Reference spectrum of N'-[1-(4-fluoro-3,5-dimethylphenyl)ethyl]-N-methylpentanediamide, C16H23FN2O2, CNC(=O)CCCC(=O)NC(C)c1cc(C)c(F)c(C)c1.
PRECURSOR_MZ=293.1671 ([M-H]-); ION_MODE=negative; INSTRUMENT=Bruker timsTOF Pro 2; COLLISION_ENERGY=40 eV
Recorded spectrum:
STRONG (>30%): 84.047	123.062	220.114 | MEDIUM (5-30%): 96.045	126.055	190.108	208.110	208.116
